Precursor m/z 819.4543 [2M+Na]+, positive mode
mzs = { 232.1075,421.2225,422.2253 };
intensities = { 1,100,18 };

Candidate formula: C22H30N4O3. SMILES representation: CC(=O)N(C)C1CCN(C(=O)c2nn(-c3ccccc3)cc2OCC(C)C)CC1. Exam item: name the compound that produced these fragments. N-methyl-N-{1-[4-(2-methylpropoxy)-1-phenyl-1H-pyrazole-3-carbonyl]piperidin-4-yl}acetamide. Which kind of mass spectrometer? Bruker timsTOF Pro 2. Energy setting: 60 eV. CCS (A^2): 284.4.
